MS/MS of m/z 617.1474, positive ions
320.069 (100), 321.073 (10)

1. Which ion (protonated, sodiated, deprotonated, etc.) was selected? [2M+Na]+
2. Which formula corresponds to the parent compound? C12H15N3O4S
3. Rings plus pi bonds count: 7
4. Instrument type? Bruker timsTOF Pro 2
5. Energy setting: 40 eV
6. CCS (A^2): 222.5
